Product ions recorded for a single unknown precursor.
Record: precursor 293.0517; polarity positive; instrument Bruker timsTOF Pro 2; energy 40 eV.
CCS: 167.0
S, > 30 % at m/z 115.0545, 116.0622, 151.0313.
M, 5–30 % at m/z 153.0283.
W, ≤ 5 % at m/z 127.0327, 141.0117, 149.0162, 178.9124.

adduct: [M+H]+
precursor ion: C14H14ClN2OS+
formula: C14H13ClN2OS
groups: amide; benzene ring; thiazole; aryl chloride
smiles: Cc1csc(NC(=O)C2(c3ccc(Cl)cc3)CC2)n1
name: 1-(4-chlorophenyl)-N-(4-methyl-1,3-thiazol-2-yl)cyclopropane-1-carboxamide
